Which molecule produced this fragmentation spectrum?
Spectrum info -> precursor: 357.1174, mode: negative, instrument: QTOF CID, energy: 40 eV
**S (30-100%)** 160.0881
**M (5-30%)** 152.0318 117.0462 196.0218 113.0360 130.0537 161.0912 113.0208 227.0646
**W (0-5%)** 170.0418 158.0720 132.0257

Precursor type [M-H]-; M(neutral) = 357.1174 + 1.0073 = 358.1247 Da.
Accurate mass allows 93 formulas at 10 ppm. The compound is C18H16F2N4O2 (+1.5 ppm, 12 rings plus double bonds).
Subformula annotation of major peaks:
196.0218 C9H4F2NO2-, loss of C9H11N3
160.0881 C9H10N3-, loss of C9H5F2NO2
152.0318 C8H4F2N-, loss of C10H11N3O2
130.0537 C8H6N2-, loss of C10H9F2N2O2
117.0462 C7H5N2-, loss of C11H10F2N2O2
113.0360 C4H5N2O2-, loss of C14H10F2N2
113.0208 C6H3F2-, loss of C12H12N4O2
The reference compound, CN(Cc1nc2ccccc2[nH]1)C(=O)CNC(=O)c1cc(F)cc(F)c1, has the formula C18H16F2N4O2.
